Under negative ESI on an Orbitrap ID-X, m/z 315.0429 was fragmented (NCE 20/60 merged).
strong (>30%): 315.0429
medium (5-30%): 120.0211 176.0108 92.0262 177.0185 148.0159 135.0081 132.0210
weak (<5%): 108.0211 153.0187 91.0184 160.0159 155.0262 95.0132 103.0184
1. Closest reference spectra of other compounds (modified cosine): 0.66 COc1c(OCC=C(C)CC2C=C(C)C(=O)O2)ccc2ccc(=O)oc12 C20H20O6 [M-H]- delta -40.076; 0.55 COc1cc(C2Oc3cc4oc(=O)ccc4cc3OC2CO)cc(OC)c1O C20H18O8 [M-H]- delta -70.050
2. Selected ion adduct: [M-H]-
3. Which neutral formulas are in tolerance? C17H13ClO4 (-0.2 ppm), C21H7F3 (+0.6 ppm), C16H5FN6O (-2.2 ppm), C7H13F5N2O4S (-4.6 ppm); 42 CHNOPSFCl formulas within 5 ppm
4. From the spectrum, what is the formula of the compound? C17H13ClO4
5. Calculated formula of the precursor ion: C17H12ClO4-
6. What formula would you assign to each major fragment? 177.0185 C9H5O4-, 176.0108 C9H4O4-, 148.0159 C8H4O3-
7. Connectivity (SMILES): o1cc(Oc2cc(C)c(Cl)c(C)c2)c(=O)c2ccc(O)cc12
